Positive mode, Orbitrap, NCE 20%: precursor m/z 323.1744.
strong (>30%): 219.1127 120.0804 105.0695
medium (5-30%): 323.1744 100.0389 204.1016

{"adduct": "[M+H]+", "formula": "C20H22N2O2", "groups": "amide; lactam; benzene ring", "smiles": "C1C(=O)N(c2ccc(C)cc2)CC1C(=O)NC(C)c1ccccc1"}
